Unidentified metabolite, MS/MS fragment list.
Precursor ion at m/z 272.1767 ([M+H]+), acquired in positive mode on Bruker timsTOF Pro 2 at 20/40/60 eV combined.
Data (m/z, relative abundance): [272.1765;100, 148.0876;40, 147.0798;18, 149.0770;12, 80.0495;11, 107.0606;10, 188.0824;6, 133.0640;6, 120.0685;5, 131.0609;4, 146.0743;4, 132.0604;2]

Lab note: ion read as [M+H]+, so M = 272.1767 - 1.0073 = 271.1694 Da.
Note: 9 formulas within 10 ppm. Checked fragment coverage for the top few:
C13H22FN3O2 -0.7 ppm, 25%
C14H26NO2P -2.6 ppm, 9%
C16H21N3O +3.5 ppm, 85%
C13H25N3OS -8.9 ppm, 24%
C9H18FN9 +9.2 ppm, 77%
Preferred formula C16H21N3O -- +3.5 ppm, RDBE 8, strongest fragment support.
Main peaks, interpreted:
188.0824 C10H10N3O+, loss of C6H12
148.0876 C8H10N3+, loss of C8H12O
131.0609 C8H7N2+, loss of C8H15NO
80.0495 C5H6N+, loss of C11H16N2O
The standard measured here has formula C16H21N3O and structure Cc1nc2cc(NC(=O)CCC3CCCC3)ccc2[nH]1.
